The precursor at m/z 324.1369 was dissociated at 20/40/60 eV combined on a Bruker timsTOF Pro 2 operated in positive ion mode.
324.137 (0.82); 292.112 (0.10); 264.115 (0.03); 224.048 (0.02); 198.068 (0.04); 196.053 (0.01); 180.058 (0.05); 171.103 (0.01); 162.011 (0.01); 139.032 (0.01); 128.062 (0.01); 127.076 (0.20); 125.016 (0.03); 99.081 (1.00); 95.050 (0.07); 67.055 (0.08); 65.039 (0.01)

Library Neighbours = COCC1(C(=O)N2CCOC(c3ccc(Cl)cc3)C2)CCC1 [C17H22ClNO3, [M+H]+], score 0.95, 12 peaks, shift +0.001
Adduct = [M+H]+
Formula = C17H22ClNO3
Precursor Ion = C17H23ClNO3+
Fragments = 292.112 C16H19ClNO2+, 127.076 C7H11O2+, 99.081 C6H11O+, 95.050 C6H7O+, 67.055 C5H7+
Smiles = COCC1(C(=O)N2CCOC(c3cccc(Cl)c3)C2)CCC1
